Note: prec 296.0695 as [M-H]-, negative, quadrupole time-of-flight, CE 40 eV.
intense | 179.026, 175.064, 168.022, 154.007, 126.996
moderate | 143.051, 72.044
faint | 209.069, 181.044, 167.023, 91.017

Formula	C14H16ClNO4
Smiles	CC(C(=O)O)C(=O)NC1CCCOc2cc(Cl)ccc21
